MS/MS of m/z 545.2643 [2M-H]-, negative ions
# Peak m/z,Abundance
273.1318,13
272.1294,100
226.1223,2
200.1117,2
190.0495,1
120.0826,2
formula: C16H19NO3
precursor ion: C32H37N2O6-
smiles: O=C(O)CCc1ccc(NC(=O)C2CC=CCC2)cc1
instrument: Bruker timsTOF Pro 2
collision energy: stepped 20/40/60 eV
ccs: 230.2
